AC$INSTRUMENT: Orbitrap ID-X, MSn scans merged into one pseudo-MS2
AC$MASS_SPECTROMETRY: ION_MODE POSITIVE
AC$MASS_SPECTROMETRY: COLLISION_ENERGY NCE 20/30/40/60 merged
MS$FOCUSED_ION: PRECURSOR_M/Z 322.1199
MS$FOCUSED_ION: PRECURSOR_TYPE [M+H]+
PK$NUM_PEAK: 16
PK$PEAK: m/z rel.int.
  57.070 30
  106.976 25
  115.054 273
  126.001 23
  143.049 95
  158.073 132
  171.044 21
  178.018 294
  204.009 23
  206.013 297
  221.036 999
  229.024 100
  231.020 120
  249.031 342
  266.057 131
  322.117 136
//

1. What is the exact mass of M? 321.1132
2. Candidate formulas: C17H20ClNO3 (-1.7 ppm), C9H22Cl2FN5O2 (-2.6 ppm), C9H20N7O2PS (-3.3 ppm), C16H12FN7 (-3.7 ppm), C18H15N3O3 (+4.0 ppm); 27 CHNOPSFCl formulas within 5 ppm
3. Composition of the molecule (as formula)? C17H20ClNO3
4. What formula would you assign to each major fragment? 266.057 C13H13ClNO3+; 249.031 C13H10ClO3+; 221.036 C12H10ClO2+; 206.013 C11H7ClO2+; 178.018 C10H7ClO+
5. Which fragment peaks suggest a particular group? 57.070 = butyl cation
6. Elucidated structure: COc1ccc(-c2ccc(CNCC3CCCO3)o2)cc1Cl
